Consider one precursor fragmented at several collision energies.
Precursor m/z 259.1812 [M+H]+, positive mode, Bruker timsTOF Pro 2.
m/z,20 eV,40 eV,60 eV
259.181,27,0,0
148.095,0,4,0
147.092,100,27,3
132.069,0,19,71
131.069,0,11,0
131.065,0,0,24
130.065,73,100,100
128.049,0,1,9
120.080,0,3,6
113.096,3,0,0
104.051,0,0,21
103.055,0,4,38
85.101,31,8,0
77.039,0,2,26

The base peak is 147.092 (C9H11N2+) when the collision energy is low and 130.065 (C9H8N+) when it is high.
Write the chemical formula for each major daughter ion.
147.092 C9H11N2+; 132.069 C8H8N2+; 130.065 C9H8N+; 85.101 C6H13+; 77.039 C6H5+
Molecular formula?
C16H22N2O
Annotated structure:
Cc1[nH]c2ccccc2c1NC(=O)C(C)C(C)(C)C
